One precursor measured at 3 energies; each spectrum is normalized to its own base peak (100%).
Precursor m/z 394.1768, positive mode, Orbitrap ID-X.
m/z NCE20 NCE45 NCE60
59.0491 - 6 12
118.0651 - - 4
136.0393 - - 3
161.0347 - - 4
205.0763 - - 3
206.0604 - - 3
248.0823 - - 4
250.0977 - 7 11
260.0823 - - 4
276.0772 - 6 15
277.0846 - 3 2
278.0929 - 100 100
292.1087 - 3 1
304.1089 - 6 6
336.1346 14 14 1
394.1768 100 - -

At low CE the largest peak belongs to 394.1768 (C22H24N3O4+); by high CE, 278.0929 (C16H12N3O2+) is largest.
- Adduct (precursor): [M+H]+
- Identify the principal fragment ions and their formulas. 336.1346 C19H18N3O3+; 278.0929 C16H12N3O2+; 276.0772 C16H10N3O2+; 250.0977 C15H12N3O+; 59.0491 C3H7O+
- Top-ranked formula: C22H23N3O4
- Compound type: Benzodiazines
- Identify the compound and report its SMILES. N(c1cccc(C#C)c1)c1ncnc2cc(OCCOC)c(OCCOC)cc12
- Which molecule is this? Erlotinib
